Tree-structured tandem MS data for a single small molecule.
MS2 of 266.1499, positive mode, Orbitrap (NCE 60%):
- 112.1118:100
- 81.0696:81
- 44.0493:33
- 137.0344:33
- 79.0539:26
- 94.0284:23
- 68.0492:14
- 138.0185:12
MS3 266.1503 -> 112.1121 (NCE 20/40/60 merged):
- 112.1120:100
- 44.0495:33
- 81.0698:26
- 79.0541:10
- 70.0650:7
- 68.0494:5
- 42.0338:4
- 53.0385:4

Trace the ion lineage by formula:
C13H20N3O3+ -(C6H6N2O3)-> C7H14N+
Question: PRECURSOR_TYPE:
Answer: [M+H]+
Question: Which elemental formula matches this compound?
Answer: C13H19N3O3
Question: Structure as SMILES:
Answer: CN(CC1(O)CCCC1)C(=O)c1cc(C(N)=O)c[nH]1
